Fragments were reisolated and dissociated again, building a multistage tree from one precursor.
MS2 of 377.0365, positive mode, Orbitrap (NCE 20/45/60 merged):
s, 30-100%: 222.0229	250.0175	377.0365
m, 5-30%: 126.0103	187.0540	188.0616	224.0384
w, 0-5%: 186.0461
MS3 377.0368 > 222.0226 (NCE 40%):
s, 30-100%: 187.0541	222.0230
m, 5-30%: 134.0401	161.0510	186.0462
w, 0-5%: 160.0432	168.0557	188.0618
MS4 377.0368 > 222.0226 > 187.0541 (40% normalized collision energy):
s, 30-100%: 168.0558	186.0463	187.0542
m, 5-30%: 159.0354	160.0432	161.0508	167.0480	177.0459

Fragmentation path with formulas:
C17H12Cl2FN4O+ -(C7H6ClNO)-> C10H6ClFN3+ -(Cl)-> C10H6FN3+
Question: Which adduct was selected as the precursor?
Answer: [M+H]+
Question: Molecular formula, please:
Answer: C17H11Cl2FN4O
Question: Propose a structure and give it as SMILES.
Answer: O=C(Nc1ccccc1Cl)c1ccc(Nc2nc(Cl)ncc2F)cc1
